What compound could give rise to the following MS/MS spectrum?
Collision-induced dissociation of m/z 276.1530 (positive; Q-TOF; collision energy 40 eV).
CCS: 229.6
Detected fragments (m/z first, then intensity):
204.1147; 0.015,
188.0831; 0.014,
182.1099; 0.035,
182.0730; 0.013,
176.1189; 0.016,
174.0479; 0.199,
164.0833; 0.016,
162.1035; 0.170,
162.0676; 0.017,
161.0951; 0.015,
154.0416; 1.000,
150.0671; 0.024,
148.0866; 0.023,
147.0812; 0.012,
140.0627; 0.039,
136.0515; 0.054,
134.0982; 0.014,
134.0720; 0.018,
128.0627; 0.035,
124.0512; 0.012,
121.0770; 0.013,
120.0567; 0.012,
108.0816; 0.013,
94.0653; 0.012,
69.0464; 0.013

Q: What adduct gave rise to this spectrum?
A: [M+H]+
Q: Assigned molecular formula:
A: C12H19F2N3O2
Q: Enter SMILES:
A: CCC(C)C(OC)C(=O)Nc1c(C(F)F)n[nH]c1C
